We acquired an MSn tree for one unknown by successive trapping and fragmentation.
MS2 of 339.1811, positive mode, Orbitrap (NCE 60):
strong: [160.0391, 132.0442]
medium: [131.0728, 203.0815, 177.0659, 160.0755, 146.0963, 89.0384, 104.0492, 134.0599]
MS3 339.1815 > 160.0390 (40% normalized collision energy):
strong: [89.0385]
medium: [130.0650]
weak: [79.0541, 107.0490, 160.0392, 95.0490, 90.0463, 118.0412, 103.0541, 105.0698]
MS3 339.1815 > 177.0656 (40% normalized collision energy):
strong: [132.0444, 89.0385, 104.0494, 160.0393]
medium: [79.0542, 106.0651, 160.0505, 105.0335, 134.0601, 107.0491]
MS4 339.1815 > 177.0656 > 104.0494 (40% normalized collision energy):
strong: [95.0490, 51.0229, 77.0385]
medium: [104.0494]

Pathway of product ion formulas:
C19H23N4O2+ -(C10H17N3)-> C9H6NO2+
C19H23N4O2+ -(C10H14N2)-> C9H9N2O2+ -(C2H3NO2)-> C7H6N+
Ion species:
[M+H]+
Chemical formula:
C19H22N4O2
Structure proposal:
C(N)(=O)NCc1ccc(C(=O)N2CCN(C)c3ccccc3C2)cc1
